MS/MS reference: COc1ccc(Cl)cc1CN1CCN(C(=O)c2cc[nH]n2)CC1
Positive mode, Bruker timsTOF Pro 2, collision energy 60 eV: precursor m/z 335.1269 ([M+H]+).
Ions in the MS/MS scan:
89.0391: 26 <C7H5+> / 91.0549: 4 <C7H7+> / 99.0000: 14 <C5H4Cl+> / 125.0156: 100 <C7H6Cl+> / 127.0312: 2 <C7H8Cl+> / 155.0261: 3 <C8H8ClO+>
Collision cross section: 179.7
